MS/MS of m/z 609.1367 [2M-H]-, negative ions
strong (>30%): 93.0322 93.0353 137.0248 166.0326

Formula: C15H15NO4S
Fragments: 166.0326 C8H8NOS-; 137.0248 C7H5O3-; 93.0353 C6H5O-
Smiles: Cc1ccc(C(=O)NCCOc2ccc(C(=O)O)cc2)s1
Instrument: Bruker timsTOF Pro 2
Collision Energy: 40 eV
Ccs: 244.8
